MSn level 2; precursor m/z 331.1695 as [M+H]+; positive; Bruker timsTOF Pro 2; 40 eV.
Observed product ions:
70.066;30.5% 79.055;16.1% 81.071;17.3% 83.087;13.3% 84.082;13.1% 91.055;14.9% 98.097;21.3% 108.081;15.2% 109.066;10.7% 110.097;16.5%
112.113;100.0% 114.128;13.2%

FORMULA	C15H26N2O4S
SMILES	O=C(O)C1CN(S(=O)(=O)N2CCC(CC)CC2)CC1C1CC1
